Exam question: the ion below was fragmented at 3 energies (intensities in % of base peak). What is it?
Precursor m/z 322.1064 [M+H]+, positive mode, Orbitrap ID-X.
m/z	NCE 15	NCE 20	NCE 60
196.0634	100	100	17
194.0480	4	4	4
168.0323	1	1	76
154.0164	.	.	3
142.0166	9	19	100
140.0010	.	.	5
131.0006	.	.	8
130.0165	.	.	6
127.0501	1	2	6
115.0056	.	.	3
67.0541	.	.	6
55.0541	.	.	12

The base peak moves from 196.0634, C9H11ClN3+, at the lowest energy to 142.0166, C5H5ClN3+, at the highest.
FORMULA: C14H16ClN5O2
SMILES: COc1cnc(OC2CCN(c3ncc(Cl)cn3)CC2)nc1
